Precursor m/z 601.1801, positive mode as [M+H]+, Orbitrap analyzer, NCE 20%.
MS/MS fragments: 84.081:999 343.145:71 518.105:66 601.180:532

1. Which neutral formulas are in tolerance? C27H30FN6O5PS (+1.4 ppm), C24H38ClO13P (-1.7 ppm), C31H29ClN6O3S (+3.0 ppm), C19H30ClFN8O11 (+3.6 ppm), C34H25ClF4N4 (+4.1 ppm); 440 CHNOPSFCl formulas within 5 ppm
2. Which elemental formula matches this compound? C31H29ClN6O3S
3. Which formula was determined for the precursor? C31H30ClN6O3S+
4. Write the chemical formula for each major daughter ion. 518.105 C26H21ClN5O3S+, 84.081 C5H10N+
5. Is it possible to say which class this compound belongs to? Organoheterocyclic compounds > Diazines > Pyrimidines and pyrimidine derivatives
6. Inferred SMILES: Cc1ccc2c(NS(=O)(=O)c3ccccc3Cl)cccc2c1Oc1ncccc1-c1ccnc(NC2CCCNC2)n1
7. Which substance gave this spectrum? Kira8
